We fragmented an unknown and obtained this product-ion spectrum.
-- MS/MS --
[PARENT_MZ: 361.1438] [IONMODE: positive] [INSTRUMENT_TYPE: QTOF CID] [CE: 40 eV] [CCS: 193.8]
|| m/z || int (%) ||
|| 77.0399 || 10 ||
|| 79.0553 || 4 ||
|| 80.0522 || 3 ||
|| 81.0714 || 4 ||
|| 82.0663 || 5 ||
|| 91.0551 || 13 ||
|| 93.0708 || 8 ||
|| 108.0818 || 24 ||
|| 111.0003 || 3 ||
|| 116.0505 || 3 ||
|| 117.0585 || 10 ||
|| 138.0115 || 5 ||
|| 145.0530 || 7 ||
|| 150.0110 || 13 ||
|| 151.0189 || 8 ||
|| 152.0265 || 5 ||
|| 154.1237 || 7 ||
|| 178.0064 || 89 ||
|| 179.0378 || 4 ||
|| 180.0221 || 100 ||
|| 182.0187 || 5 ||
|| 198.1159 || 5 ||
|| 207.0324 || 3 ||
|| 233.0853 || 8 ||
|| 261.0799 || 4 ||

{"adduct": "[M+H]+", "formula": "C18H21ClN4O2", "groups": "amide, benzene ring, pyrrolidine, aryl chloride", "smiles": "CCOC1CC2(CCN(C(=O)c3cn(-c4cccc(Cl)c4)nn3)C2)C1", "name": "6-[1-(3-chlorophenyl)-1H-1,2,3-triazole-4-carbonyl]-2-ethoxy-6-azaspiro[3.4]octane"}
